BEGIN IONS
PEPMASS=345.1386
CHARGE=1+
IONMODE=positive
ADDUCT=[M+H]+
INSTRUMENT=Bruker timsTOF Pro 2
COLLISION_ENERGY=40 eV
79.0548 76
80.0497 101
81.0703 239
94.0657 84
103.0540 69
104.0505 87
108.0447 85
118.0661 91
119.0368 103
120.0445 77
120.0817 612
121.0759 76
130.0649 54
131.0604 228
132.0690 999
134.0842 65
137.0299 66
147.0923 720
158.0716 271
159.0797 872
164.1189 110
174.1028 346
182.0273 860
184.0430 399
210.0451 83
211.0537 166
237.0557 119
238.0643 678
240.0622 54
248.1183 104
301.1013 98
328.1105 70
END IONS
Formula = C17H20N4O2S
Smiles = c1c(NC2CCCC(C#N)C2)cnn1-c1ccccc1S(C)(=O)=O
